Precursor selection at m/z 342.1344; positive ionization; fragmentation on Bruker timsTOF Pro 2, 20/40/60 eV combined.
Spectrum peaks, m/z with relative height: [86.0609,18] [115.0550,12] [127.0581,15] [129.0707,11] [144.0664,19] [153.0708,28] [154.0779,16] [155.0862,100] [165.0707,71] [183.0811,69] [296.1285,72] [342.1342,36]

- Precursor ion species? [M+H]+
- Molecular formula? C19H19NO5
- Identify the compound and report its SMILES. O=C(O)C1COCCN1C(=O)COc1ccccc1-c1ccccc1
- So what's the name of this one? 4-(2-{[1,1'-biphenyl]-2-yloxy}acetyl)morpholine-3-carboxylic acid
